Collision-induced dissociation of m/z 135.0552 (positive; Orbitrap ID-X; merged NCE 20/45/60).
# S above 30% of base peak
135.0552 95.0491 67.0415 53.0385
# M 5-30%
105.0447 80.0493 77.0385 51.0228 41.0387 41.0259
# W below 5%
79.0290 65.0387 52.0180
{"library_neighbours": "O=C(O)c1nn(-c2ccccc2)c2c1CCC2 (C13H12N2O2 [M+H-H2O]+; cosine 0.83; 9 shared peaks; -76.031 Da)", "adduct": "[M+H-H2O]+", "neutral_mass": "152.0586", "formula": "C7H8N2O2", "fragments": "105.0447 C6H5N2+; 79.0290 C4H3N2+; 41.0387 C3H5+", "rdbe": "5", "smiles": "O=C(O)c1n[nH]c2c1CCC2"}
